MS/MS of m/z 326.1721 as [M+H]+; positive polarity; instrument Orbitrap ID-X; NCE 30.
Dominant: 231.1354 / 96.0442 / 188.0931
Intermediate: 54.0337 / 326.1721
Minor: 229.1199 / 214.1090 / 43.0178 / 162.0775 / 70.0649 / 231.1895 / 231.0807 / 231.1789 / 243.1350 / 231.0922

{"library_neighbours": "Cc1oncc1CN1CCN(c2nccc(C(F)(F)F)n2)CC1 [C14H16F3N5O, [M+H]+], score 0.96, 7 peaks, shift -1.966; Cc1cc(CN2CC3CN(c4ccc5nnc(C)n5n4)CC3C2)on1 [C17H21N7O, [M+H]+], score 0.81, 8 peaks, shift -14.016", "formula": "C16H19N7O", "rdbe": "11", "smiles": "Cc1oncc1CN1CCN(c2cc(-n3cccn3)ncn2)CC1", "name": "4-{4-[(5-methyl-1,2-oxazol-4-yl)methyl]piperazin-1-yl}-6-(1H-pyrazol-1-yl)pyrimidine"}
